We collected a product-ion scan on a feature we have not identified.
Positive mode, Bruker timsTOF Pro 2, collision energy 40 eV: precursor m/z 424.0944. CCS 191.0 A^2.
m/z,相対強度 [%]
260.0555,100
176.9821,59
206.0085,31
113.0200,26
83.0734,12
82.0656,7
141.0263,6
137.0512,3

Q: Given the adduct [M+H]+, what is the neutral mass? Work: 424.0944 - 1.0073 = 423.0871 Da.
Taking C19H16F3N3O3S from the 232 candidates at 10 ppm (+1.6 ppm error, RDBE 12).
Explaining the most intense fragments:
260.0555 C11H12F2NO2S+, loss of C8H5FN2O
206.0085 C7H6F2NO2S+, loss of C12H11FN2O
176.9821 C6H3F2O2S+, loss of C13H14FN3O
113.0200 C6H3F2+, loss of C13H14FN3O3S
83.0734 C5H9N+, loss of C14H8F3N2O3S
Here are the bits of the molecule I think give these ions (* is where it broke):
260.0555 *C1CCCN(S(=O)(=O)c2cc(F)cc(F)c2)C1
176.9821 *S(=O)(=O)c1cc(F)cc(F)c1
113.0200 *c1cc(F)cc(F)c1
83.0734 *C1CCCN(*)C1
Confirmed: O=S(=O)(c1cc(F)cc(F)c1)N1CCCC(c2nc(-c3ccc(F)cc3)no2)C1 (C19H16F3N3O3S).
